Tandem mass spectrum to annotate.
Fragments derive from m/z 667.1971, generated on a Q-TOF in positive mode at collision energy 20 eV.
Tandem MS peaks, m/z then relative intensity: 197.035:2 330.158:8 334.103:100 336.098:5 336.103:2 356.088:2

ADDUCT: [2M+H]+
NEUTRAL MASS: 333.0947
PRECURSOR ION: C32H33F2N6O4S2+
FORMULA: C16H16FN3O2S
RDBE: 10
GROUPS: amide, secondary amine, benzene ring, piperazine, thiophene, aryl fluoride
SMILES: NC(=O)c1ccc(C(=O)N2CCNCC2c2cccc(F)c2)s1
